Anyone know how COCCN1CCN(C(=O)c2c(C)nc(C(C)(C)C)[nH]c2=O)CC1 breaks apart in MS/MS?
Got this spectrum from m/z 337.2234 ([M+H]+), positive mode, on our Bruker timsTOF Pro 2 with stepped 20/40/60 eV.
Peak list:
# mass,rel. int. (%)
84.081,34
110.060,3
113.108,5
122.084,3
125.108,34
145.134,19
192.114,2
193.098,90
236.140,5
337.224,100
